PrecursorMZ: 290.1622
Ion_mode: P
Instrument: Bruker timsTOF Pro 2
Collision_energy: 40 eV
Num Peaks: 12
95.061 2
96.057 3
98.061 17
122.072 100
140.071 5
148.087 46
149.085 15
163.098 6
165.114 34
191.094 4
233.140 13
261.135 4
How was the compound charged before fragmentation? [M+H]+. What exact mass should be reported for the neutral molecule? 289.1539. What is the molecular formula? C14H19N5O2. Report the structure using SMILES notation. O=C1CCC(C(=O)N2CCN(c3ncccn3)CC2)CN1. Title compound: 5-[4-(pyrimidin-2-yl)piperazine-1-carbonyl]piperidin-2-one.
